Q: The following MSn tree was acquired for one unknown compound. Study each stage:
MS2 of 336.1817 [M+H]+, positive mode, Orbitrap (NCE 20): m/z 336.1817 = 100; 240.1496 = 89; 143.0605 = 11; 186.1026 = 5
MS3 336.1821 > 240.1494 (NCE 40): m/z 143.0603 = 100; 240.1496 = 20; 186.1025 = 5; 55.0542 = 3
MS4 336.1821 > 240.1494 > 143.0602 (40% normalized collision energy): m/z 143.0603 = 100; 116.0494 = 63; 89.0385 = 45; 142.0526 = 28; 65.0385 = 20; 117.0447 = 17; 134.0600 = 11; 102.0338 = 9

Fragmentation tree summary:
C19H22N5O+ -(C4H4N2O)-> C15H18N3+ -(C6H11N)-> C9H7N2+
Formula	C19H21N5O
Smiles	c1cnc(OCC2CCCN(Cc3ccc4nccnc4c3)C2)cn1
